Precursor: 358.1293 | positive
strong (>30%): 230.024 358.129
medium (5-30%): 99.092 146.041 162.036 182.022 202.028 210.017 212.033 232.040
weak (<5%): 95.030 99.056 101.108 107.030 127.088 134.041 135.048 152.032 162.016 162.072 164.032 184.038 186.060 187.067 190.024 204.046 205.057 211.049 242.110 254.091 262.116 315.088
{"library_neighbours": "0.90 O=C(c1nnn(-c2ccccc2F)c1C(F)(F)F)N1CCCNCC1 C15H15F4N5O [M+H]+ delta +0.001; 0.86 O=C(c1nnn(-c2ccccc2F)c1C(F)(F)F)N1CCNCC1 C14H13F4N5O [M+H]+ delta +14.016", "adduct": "[M+H]+", "candidate_formulas": "C20H15N5O2 (-1.5 ppm), C15H15F4N5O (+2.1 ppm), C13H20FN7S2 (+4.1 ppm); 74 CHNOPSFCl formulas within 10 ppm", "formula": "C15H15F4N5O", "fragments": "315.088 C13H11F4N4O+, 99.092 C5H11N2+", "smiles": "C1CNCCN(C(=O)c2nnn(-c3cccc(F)c3)c2C(F)(F)F)C1", "instrument": "Bruker timsTOF Pro 2", "collision_energy": "20/40/60 eV combined", "ccs": "180.2"}
